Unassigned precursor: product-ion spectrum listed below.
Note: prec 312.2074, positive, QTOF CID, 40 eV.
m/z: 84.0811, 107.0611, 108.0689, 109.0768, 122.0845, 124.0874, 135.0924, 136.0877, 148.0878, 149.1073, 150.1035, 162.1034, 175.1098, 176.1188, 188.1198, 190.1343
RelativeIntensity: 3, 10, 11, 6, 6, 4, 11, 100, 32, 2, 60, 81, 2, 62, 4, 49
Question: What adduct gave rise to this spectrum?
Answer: [M+H]+
Question: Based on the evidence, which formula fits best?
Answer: C19H25N3O
Question: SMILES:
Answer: Cc1cc(C)nc(N2CCC(Oc3c(C)cccc3C)CC2)n1
